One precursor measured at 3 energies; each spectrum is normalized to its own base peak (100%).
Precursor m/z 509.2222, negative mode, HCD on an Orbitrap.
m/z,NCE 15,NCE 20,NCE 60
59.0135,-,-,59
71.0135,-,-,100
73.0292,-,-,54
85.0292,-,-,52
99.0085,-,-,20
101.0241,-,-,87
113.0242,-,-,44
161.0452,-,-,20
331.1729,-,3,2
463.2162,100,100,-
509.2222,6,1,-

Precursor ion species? [M+HCOO]-
What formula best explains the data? C21H36O11
What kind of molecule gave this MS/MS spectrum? Terpene glycosides
Identify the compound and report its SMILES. CC1(C)C2CC(OC3OC(COC4OCC(O)(CO)C4O)C(O)C(O)C3O)C1(C)CC2O
